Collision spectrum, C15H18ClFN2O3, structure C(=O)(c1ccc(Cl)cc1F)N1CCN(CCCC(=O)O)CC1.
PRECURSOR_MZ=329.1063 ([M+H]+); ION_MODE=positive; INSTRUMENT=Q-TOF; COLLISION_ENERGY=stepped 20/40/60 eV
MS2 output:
M/Z | 87.045 | 108.985 | 112.077 | 128.991 | 156.986 | 200.028 | 226.044 | 243.070 | 286.065 | 311.096 | 329.107
Intensity | 26 | 41 | 23 | 229 | 999 | 57 | 56 | 27 | 64 | 79 | 910
CCS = 177.1
